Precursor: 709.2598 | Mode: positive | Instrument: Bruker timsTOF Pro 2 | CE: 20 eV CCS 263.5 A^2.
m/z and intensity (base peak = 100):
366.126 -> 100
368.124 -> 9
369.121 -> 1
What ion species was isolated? [2M+Na]+. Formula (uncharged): C18H21N3O2S. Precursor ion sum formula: C36H42N6NaO4S2+.
